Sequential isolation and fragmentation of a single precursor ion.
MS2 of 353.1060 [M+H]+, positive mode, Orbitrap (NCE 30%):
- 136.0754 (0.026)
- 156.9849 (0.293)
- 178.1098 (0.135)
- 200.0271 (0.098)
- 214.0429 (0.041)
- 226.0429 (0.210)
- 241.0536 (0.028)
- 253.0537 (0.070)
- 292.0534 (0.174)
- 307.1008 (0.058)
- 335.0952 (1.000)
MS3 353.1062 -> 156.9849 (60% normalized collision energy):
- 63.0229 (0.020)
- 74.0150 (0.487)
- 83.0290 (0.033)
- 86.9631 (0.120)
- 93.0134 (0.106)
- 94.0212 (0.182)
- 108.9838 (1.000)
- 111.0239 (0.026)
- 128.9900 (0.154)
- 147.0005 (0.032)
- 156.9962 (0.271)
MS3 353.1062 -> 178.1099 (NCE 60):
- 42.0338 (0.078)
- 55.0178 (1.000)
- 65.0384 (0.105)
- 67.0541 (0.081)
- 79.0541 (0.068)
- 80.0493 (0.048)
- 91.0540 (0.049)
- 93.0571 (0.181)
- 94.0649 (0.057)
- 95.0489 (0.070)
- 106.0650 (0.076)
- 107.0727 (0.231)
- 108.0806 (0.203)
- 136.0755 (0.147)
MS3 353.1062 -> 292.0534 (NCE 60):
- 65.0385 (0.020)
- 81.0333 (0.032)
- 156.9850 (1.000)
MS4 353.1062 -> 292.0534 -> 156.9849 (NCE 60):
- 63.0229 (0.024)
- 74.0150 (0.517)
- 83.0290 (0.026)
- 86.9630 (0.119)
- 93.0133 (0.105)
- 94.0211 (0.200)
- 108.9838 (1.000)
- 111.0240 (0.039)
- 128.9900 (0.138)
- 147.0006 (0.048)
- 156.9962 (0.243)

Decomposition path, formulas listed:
C17H19ClFN2O3+ -(C10H16N2O2)-> C7H3ClFO+
C17H19ClFN2O3+ -(C7H5ClFO2)-> C10H14N2O+
C17H19ClFN2O3+ -(C2H7NO)-> C15H12ClFNO2+ -(C8H9NO)-> C7H3ClFO+
1. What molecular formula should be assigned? C17H18ClFN2O3
2. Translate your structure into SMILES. O=C(c1c(F)cccc1Cl)N1CCN(CC(O)c2ccco2)CC1
